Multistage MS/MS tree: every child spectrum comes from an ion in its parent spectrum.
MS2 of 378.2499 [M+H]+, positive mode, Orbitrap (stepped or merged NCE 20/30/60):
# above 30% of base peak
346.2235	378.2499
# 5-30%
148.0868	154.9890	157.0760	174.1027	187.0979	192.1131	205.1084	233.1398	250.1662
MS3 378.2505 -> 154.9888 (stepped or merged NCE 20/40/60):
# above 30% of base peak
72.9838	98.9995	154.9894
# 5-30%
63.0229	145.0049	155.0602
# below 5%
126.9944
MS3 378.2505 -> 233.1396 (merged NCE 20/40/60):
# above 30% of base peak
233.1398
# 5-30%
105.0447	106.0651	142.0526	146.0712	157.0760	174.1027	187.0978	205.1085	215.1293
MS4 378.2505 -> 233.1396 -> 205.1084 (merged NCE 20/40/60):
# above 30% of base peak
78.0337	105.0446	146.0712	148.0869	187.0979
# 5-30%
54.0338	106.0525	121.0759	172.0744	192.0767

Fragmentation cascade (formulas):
C19H32N5O3+ -(C7H15NO2)-> C12H17N4O+ -(C2H4)-> C10H13N4O+
Question: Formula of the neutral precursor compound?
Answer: C19H31N5O3
Question: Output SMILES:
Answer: CNC(=O)c1nc(C)c(C)c(N2CCC(NCC3(OC)CCOCC3)C2)n1
